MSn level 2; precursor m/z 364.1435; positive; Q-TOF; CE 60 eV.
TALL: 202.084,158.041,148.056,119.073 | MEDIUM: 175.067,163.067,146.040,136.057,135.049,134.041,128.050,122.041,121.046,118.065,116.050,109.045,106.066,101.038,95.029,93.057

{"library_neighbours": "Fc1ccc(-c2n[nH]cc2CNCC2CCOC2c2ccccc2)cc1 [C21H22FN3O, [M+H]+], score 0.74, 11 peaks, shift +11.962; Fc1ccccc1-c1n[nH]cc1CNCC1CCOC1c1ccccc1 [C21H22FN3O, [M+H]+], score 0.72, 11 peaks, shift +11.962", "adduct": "[M+H]+", "neutral_mass": "363.1359", "formula": "C19H17F4N3", "fragments": "202.084 C10H11F3N+, 175.067 C10H8FN2+, 163.067 C9H8FN2+, 158.041 C10H5FN+, 148.056 C9H7FN+, 128.050 C9H6N+, 119.073 C8H9N+, 109.045 C7H6F+", "diagnostic_ions": "109.045 = fluorobenzyl", "rdbe": "11", "smiles": "Fc1ccc(-c2n[nH]cc2CNc2ccc(CCC(F)(F)F)cc2)cc1", "name": "N-{[3-(4-fluorophenyl)-1H-pyrazol-4-yl]methyl}-4-(3,3,3-trifluoropropyl)aniline"}
